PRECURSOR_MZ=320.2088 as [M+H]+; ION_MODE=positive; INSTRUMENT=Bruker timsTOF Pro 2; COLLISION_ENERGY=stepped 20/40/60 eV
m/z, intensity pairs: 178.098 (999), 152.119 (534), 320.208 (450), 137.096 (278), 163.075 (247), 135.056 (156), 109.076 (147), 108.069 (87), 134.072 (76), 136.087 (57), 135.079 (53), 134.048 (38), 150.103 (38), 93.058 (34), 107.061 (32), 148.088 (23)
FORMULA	C16H25N5O2
SMILES	N(C(=O)NCCC1CC(=O)N(C)C1)c1ccc(C)nc1N(C)C
